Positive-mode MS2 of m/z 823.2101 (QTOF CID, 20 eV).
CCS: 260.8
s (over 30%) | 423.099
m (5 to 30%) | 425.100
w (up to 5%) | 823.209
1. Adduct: [2M+Na]+
2. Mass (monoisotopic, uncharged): 400.1093
3. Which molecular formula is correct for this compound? C20H20N2O5S
4. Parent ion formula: C40H40N4NaO10S2+
